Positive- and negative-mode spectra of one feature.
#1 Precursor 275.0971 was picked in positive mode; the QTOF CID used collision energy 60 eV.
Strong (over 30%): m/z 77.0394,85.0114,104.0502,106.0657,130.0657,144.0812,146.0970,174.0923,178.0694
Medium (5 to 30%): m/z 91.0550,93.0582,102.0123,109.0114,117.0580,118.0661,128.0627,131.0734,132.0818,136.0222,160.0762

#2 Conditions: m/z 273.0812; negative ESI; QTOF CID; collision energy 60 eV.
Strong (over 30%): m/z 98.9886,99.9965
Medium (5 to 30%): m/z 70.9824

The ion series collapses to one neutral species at 274.0898 from 275.0971 as [M+H]+; 274.0885 from 273.0812 as [M-H]-.
{"formula": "C13H14N4OS", "fragments": "from the [M-H]- precursor, 99.9965 C2H2N3S-", "smiles": "O=C1C(Sc2nnc[nH]2)CCCN1c1ccccc1"}
